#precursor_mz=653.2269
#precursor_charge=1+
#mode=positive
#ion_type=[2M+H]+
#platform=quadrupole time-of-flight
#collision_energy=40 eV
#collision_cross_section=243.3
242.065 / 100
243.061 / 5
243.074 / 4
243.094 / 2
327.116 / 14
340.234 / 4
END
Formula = C15H19FN2O3S
Smiles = c1c(C)cc(F)cc1S(=O)(=O)N1CCCC1C(=O)NC1CC1
